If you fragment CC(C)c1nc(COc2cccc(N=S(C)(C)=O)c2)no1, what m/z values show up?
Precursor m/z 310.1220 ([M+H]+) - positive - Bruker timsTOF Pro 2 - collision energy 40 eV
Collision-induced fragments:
80.050 29
92.050 80
94.053 17
94.066 24
95.061 27
108.045 16
109.053 27
110.061 36
119.061 76
120.045 16
135.056 26
147.055 100
159.092 19
162.067 24
163.074 20
174.104 24
CCS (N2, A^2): 174.1
